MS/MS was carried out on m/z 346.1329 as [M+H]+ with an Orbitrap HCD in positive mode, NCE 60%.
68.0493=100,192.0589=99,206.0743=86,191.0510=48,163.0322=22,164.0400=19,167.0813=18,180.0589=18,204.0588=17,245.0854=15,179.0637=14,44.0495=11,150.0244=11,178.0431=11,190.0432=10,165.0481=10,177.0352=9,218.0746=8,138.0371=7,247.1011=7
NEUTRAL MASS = 345.1259
CANDIDATE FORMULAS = C12H24FNO7S (-0.4 ppm), C16H19N5O2S (-0.9 ppm), C11H22F2N3O5P (-2.6 ppm), C11H14F3N9O (-5.0 ppm); 30 CHNOPSFCl formulas within 5 ppm
FORMULA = C16H19N5O2S
FRAGMENTS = 206.0743 C10H12N3S+; 192.0589 C9H10N3S+; 68.0493 C4H6N+
GROUPS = imide; urea; piperazine; thiophene; pyrimidine
SMILES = CCc1cc2c(N3CCN4C(=O)N(CC)C(=O)C4C3)ncnc2s1
